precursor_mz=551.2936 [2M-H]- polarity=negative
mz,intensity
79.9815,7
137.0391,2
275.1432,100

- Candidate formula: C12H24N2O3S
- Which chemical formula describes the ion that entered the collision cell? C24H47N4O6S2-
- Give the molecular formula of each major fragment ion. 275.1432 C12H23N2O3S-; 79.9815 H2NO2S-
- What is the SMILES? CCC1CCC(C(=O)NCC(C)S(N)(=O)=O)CC1
- Instrument: Bruker timsTOF Pro 2
- Collision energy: 20/40/60 eV combined
- CCS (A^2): 235.3
